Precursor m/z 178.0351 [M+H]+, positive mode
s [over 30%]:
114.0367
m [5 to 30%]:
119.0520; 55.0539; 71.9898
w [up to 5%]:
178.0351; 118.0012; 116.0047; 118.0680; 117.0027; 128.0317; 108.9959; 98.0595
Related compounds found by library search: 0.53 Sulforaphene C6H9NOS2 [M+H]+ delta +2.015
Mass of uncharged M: 177.0282
Possible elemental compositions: C6H11NOS2 (-2.2 ppm), C5H7NO6 (+2.7 ppm), C6H3N5O2 (-4.8 ppm)
Formula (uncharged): C6H11NOS2
Q: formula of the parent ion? C6H12NOS2+
Which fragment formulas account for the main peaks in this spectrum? 119.0520 C5H11OS+, 114.0367 C5H8NS+, 71.9898 C2H2NS+, 55.0539 C4H7+
Which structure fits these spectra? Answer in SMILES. C[S+]([O-])CCCCN=C=S
Give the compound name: 4-Methylsulfinylbutyl isothiocyanate
Instrument: Orbitrap ID-X
Energy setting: NCE 15
